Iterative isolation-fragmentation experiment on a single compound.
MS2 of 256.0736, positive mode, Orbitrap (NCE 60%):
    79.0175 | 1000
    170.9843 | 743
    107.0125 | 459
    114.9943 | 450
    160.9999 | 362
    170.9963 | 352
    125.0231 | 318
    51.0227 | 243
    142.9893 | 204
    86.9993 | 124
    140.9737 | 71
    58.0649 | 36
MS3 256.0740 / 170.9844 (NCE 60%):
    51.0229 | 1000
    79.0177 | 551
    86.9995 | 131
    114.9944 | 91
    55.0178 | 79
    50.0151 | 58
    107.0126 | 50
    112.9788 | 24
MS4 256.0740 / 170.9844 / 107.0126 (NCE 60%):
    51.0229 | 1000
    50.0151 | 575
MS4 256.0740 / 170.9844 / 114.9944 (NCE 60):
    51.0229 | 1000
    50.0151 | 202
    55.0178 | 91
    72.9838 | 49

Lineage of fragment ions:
C12H15ClNO3+, minus C5H11N gives C7H4ClO3+, minus CHClO gives C6H3O2+
C12H15ClNO3+, minus C5H11N gives C7H4ClO3+, minus C2O2 gives C5H4ClO+
- How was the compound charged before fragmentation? [M+H]+
- What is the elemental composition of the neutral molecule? C12H14ClNO3
- In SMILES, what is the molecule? CCOc1cc(C(=O)NC2CC2)cc(Cl)c1O
